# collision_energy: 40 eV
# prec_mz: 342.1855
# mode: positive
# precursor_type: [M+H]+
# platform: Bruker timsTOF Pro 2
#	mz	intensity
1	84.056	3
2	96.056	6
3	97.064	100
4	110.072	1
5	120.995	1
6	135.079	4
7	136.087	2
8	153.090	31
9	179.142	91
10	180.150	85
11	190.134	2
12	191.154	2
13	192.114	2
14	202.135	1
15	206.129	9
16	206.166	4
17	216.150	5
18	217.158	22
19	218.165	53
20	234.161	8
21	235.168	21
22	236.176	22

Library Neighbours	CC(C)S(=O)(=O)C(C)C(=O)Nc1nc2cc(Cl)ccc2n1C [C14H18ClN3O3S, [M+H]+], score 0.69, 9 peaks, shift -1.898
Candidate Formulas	C16H25ClFN5 (-0.1 ppm), C16H27N3O3S (+2.7 ppm), C11H28ClN7OS (+5.2 ppm); 40 CHNOPSFCl formulas within 10 ppm
Formula	C16H27N3O3S
Fragments	236.176 C13H22N3O+; 234.161 C13H20N3O+; 218.165 C13H20N3+; 206.129 C11H16N3O+; 180.150 C10H18N3+
Rdbe	5
Smiles	CC(C)S(=O)(=O)C(C)C(=O)Nc1cc(CC2CCCCC2)n[nH]1
